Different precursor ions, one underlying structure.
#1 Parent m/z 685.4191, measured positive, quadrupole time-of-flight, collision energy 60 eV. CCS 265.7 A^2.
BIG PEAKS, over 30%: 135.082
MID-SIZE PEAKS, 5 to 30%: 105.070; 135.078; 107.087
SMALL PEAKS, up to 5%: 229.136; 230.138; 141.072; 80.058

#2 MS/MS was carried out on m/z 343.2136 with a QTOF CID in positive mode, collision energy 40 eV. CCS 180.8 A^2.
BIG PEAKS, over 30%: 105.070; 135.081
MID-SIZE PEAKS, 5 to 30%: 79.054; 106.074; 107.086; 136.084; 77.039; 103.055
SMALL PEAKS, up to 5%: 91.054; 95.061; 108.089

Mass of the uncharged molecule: 342.2059 from 685.4191 as [2M+H]+, 342.2063 from 343.2136 as [M+H]+.
State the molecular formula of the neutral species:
C19H26N4O2
Assign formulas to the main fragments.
from the [M+H]+ precursor, 135.081 C9H11O+; 107.086 C8H11+; 105.070 C8H9+; 79.054 C6H7+; 77.039 C6H5+
Resolved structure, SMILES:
COc1ccc(C)cc1CNC1CCC(=O)N(C)C1c1ccnn1C
